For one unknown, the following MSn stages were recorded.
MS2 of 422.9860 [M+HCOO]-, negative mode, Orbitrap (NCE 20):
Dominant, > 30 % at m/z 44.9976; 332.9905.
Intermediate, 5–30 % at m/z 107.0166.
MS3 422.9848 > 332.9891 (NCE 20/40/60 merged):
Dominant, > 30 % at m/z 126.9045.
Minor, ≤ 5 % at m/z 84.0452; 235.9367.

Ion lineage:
C13H13FIN2O5- -(C2H2O4)-> C11H11FIN2O-
Q: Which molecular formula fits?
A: C12H12FIN2O3
Q: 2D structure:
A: CC(=O)NCC1CN(c2ccc(I)c(F)c2)C(=O)O1
